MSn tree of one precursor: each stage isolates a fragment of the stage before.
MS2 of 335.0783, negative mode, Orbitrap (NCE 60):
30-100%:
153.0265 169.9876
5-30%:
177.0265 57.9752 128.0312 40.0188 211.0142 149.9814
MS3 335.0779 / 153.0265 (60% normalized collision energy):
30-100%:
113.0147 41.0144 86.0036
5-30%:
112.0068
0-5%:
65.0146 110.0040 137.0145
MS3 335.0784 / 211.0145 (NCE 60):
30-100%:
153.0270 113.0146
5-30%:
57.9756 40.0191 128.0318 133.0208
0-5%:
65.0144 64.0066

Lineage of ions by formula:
C15H13F2N4OS-, minus C6H8N2O gives C9H5F2N2S-
ADDUCT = [M-H]-
FORMULA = C15H14F2N4OS
SMILES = c1c(F)cc(Nc2nc(C(=O)N(C)CC(C)C#N)cs2)cc1F
